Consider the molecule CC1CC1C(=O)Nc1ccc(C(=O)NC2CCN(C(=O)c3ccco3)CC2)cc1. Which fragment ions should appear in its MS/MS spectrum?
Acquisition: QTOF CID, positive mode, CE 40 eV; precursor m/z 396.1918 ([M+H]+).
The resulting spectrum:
Peak m/z	INTENSITY
83.050	57
92.050	24
120.045	999
121.029	39
202.087	280
Ion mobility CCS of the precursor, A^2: 193.0
